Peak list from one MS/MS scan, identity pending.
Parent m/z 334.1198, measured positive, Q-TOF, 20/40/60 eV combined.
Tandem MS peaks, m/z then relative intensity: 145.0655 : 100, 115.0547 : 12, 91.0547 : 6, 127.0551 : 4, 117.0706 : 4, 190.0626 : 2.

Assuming [M+H]+, subtracting the adduct gives 334.1198 - 1.0073 = 333.1125 Da for the neutral.
Taking C19H15N3O3 from the 69 candidates at 10 ppm (+3.5 ppm error, RDBE 14).
Peak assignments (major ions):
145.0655 C10H9O+, loss of C9H7N3O2
127.0551 C10H7+, loss of C9H9N3O3
117.0706 C9H9+, loss of C10H7N3O3
115.0547 C9H7+, loss of C10H9N3O3
91.0547 C7H7+, loss of C12H9N3O3
Explained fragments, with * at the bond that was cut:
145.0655 *Cc1oc2ccccc2c1C
Conclusion: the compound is Cc1c(CNC(=O)c2nc3ccccc3c(=O)[nH]2)oc2ccccc12, formula C19H15N3O3.
